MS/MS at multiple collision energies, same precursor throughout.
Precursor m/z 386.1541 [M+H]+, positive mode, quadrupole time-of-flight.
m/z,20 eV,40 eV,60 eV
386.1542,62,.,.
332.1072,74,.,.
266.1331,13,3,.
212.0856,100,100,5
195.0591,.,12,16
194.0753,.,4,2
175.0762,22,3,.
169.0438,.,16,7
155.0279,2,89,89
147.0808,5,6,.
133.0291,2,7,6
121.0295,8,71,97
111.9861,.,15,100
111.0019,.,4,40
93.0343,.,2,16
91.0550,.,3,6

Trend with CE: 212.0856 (C9H14N3OS+) dominant early, 111.9861 (C4H2NOS+) dominant late.
FORMULA	C20H23N3O3S
NAME	(2S)-4-[2-(cyclopropylmethoxy)benzoyl]-2-methyl-1-(1,3-thiazole-4-carbonyl)piperazine
SMILES	CC1CN(C(=O)c2ccccc2OCC2CC2)CCN1C(=O)c1cscn1
